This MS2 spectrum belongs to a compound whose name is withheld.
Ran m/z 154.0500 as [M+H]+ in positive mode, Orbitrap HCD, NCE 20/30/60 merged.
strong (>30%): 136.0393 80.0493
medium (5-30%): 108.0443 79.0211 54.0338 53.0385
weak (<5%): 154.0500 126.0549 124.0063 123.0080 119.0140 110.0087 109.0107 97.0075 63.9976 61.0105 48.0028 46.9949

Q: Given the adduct [M+H]+, what is the neutral mass? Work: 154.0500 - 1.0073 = 153.0427 Da.
Formula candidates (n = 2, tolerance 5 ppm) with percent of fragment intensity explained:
C7H7NO3 +0.9 ppm, 90%
C5H9F2NS +2.3 ppm, 11%
The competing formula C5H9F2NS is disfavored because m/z 136.0393, explained by C7H7NO3 as C7H6NO2+, is not a subformula ion of it.
Preferred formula C7H7NO3 -- +0.9 ppm, RDBE 5, strongest fragment support.
Working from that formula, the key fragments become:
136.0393 C7H6NO2+, loss of water (H2O)
126.0549 C6H8NO2+, loss of carbon monoxide (CO)
108.0443 C6H6NO+, loss of formic acid (or H2O + CO) (CH2O2)
80.0493 C5H6N+, loss of C2H2O3
Fragment-to-structure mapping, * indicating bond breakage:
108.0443 *c1cccc(O)c1N
Natural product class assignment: Amino acids and Peptides / Small peptides
The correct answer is 2-Amino-3-hydroxybenzoic acid, C7H7NO3, SMILES Nc1c(O)cccc1C(=O)O.
